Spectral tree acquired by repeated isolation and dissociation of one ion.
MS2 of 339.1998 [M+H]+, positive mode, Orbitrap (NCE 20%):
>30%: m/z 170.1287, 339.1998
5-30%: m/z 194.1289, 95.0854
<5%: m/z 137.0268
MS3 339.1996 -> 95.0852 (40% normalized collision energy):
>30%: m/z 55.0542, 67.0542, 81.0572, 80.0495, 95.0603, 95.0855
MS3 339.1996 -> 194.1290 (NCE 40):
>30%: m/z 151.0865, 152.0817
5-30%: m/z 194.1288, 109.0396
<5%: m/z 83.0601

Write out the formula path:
C14H26F3N4O2+ -(C4H10F3NO)-> C10H16N3O+
Composition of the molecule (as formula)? C14H25F3N4O2. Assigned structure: CN1CCN(C)C(CNC(=O)N2CCC(O)(C(F)(F)F)CC2)C1.
